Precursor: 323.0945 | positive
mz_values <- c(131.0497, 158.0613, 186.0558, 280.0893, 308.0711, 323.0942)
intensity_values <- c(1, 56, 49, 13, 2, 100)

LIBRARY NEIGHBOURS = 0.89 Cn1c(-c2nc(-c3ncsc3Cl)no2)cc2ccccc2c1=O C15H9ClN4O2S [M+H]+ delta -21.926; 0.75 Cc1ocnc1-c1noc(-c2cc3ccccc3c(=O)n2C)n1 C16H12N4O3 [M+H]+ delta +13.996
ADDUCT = [M+H]+
NEUTRAL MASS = 322.0866
FORMULA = C17H11FN4O2
RDBE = 14
SMILES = Cn1c(-c2nc(-c3ccc(F)cn3)no2)cc2ccccc2c1=O
INSTRUMENT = Bruker timsTOF Pro 2
COLLISION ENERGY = 20 eV
CCS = 174.3
